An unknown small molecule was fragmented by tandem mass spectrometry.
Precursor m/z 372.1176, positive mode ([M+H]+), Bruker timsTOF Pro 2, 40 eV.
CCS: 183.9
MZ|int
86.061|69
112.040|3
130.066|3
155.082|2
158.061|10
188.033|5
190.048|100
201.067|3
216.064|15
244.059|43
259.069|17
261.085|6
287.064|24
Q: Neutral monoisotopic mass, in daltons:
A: 371.1093
Q: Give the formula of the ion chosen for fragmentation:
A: C16H17F3N3O4+
Q: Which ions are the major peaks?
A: 287.064 C12H10F3N2O3+; 261.085 C11H12F3N2O2+; 259.069 C11H10F3N2O2+; 216.064 C10H9F3NO+; 190.048 C8H7F3NO+; 86.061 C4H8NO+
Q: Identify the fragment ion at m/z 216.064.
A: C10H9F3NO+
Q: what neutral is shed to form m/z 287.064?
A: C4H7NO
Q: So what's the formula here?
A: C16H16F3N3O4
Q: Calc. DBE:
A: 9
Q: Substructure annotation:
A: lactam; imide; urea; benzene ring; trifluoromethyl
Q: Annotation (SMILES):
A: O=C1CCCN1C(=O)NC1CCN(c2cccc(OC(F)(F)F)c2)C1=O
